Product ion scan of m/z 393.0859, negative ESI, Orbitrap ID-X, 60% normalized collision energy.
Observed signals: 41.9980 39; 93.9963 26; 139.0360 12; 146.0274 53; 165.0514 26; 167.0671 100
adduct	[M+Cl]-
neutral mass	358.1163
precursor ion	C16H20ClF2N2O3S-
fragments	146.0274 C5H8NO2S-; 139.0360 C8H5F2-; 93.9963 CH4NO2S-; 41.9980 CNO-
diagnostic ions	41.9980 = cyanate
formula	C16H20F2N2O3S
rdbe	7
groups	amide, sulfonamide, benzene ring, aryl fluoride
smiles	S(C)(=O)(=O)NC1CC(NC(=O)C2CC2(C)c2ccc(F)c(F)c2)C1
